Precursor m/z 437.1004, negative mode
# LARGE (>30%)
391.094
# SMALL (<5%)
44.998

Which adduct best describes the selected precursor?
[M+HCOO]-
Write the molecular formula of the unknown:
C16H19F3N2O4S
Exercise: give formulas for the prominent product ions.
391.094 C16H18F3N2O4S-
Substructure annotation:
amide; sulfone; pyridine; trifluoromethyl
What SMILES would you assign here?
C1CS(=O)(=O)CCC12CC2C(=O)NCc1ccc(OCC(F)(F)F)nc1
Instrument:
Orbitrap ID-X
Collision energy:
NCE 20%
